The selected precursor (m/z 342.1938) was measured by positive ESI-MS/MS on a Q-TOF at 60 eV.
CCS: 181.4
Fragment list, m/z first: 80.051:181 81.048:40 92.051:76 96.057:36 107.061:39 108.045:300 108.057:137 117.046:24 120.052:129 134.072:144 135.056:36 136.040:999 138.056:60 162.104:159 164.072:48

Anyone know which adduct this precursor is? [M+H]+. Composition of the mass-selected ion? C18H24N5O2+. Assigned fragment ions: 136.040 C7H6NO2+, 108.045 C6H6NO+, 80.051 C5H6N+. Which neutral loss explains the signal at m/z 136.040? C11H18N4. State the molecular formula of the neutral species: C18H23N5O2. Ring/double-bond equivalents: 10. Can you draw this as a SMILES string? CCOc1nc(C)ccc1C(=O)NC1CCCN(c2cccnn2)C1.
